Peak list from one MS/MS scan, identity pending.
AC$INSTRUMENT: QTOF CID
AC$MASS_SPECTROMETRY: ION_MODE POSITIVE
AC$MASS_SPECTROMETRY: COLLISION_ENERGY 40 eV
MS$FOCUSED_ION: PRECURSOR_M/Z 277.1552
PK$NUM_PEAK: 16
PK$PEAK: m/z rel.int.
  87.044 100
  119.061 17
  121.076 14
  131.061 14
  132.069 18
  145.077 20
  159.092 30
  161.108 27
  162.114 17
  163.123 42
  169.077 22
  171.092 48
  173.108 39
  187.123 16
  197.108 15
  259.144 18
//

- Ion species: [M+H]+
- What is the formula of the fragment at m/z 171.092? C11H11N2+
- what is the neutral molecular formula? C15H20N2O3
- Please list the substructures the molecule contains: amide, aniline nitrogen, benzene ring, pyrrolidine
- Structure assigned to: N-[2-(pyrrolidin-1-yl)phenyl]-1,4-dioxane-2-carboxamide
- Write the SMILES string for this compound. O=C(Nc1ccccc1N1CCCC1)C1COCCO1
